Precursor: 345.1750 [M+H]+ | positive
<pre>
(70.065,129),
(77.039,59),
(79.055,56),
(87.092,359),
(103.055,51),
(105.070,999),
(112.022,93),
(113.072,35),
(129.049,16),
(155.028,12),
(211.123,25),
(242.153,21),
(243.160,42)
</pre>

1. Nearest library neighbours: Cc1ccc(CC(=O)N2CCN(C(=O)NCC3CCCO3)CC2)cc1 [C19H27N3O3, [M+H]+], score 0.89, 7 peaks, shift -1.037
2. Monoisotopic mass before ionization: 344.1671
3. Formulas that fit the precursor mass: C18H24N4OS (+1.9 ppm), C10H28N6O3S2 (+3.8 ppm), C12H27Cl2FN6 (+5.5 ppm); 49 CHNOPSFCl formulas within 10 ppm
4. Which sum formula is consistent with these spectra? C18H24N4OS
5. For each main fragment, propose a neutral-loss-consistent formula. 112.022 C5H6NS+, 105.070 C8H9+, 87.092 C4H11N2+, 77.039 C6H5+, 70.065 C4H8N+
6. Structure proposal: C(=O)(NCc1scnc1C)NC1CCN(C(C)c2ccccc2)C1
7. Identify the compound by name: 1-[(4-methyl-1,3-thiazol-5-yl)methyl]-3-[1-(1-phenylethyl)pyrrolidin-3-yl]urea
8. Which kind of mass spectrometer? Bruker timsTOF Pro 2
9. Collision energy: 40 eV
10. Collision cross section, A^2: 183.8
